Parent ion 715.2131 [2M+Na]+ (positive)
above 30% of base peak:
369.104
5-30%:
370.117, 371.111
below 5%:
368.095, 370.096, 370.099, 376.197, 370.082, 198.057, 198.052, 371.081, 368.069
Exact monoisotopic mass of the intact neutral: 346.1129. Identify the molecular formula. C18H16F2N2O3. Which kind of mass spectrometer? Bruker timsTOF Pro 2. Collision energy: 20 eV. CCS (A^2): 258.3.
